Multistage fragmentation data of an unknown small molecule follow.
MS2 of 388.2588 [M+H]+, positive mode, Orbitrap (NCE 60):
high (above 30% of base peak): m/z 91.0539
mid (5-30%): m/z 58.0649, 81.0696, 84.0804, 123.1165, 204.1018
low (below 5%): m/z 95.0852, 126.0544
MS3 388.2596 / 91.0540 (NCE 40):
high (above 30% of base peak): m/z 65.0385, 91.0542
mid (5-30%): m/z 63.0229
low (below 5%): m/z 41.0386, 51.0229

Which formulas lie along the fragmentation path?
C22H34N3O3+, minus C15H27N3O3 gives C7H7+
Elemental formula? C22H33N3O3. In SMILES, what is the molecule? CC1OCC(=O)N(Cc2ccccc2)C1C(=O)NC1CC(C)(C)NC(C)(C)C1.
